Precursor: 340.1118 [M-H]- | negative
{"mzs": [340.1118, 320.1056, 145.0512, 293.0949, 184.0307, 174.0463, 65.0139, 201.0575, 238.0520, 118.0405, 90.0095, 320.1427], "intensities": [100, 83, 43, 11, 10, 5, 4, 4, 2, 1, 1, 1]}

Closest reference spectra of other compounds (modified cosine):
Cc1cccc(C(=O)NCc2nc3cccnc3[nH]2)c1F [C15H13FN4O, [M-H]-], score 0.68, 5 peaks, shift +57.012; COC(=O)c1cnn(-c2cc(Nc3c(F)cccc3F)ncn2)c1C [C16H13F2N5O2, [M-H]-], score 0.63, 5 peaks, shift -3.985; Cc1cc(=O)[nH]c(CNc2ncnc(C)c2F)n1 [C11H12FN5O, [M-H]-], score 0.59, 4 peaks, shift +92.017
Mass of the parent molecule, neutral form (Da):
341.1200
Formula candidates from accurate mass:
C10H20F5N3O2S (-1.6 ppm), C9H21FN7O2PS (-2.4 ppm), C16H13F2N7 (-2.9 ppm), C11H19N9S2 (-4.1 ppm), C12H25Cl2N5S (-5.0 ppm); 36 CHNOPSFCl formulas within 5 ppm
Which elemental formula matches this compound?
C16H13F2N7
Any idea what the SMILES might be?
CCc1nn(-c2cc(Nc3c(F)cccc3F)ncn2)c(N)c1C#N
Give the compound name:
5-amino-1-[6-(2,6-difluoroanilino)-4-pyrimidinyl]-3-ethyl-1H-pyrazole-4-carbonitrile
MS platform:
Orbitrap ID-X
Which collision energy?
NCE 20%
